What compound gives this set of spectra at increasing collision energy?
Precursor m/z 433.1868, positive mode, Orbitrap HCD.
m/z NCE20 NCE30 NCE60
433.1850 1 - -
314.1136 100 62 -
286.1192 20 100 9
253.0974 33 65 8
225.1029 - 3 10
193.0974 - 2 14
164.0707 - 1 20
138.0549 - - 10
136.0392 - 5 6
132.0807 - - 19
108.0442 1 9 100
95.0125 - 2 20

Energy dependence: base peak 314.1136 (C16H16N3O4+) at low CE -> 108.0442 (C6H6NO+) at high CE.
Which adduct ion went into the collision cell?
[M+H]+
Main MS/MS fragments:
314.1136 C16H16N3O4+; 286.1192 C15H16N3O3+; 253.0974 C15H13N2O2+; 193.0974 C10H13N2O2+; 164.0707 C9H10NO2+; 132.0807 C9H10N+; 108.0442 C6H6NO+; 95.0125 C5H3O2+
Molecular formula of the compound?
C24H24N4O4
Best-matching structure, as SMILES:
O=C(c1ccco1)N1CCN(C(=O)c2cccn2CC(=O)N2CCc3ccccc32)CC1
